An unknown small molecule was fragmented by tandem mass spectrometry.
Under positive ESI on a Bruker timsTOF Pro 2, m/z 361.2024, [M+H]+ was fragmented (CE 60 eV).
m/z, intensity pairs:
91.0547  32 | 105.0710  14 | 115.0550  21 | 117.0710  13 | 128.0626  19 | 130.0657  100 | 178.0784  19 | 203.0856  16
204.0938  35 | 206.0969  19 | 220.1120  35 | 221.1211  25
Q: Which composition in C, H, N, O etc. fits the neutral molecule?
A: C22H24N4O
Q: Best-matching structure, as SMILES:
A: c1ncn(C(C)C(=O)N2CCc3ccccc3C(c3ccccc3)C2C)n1
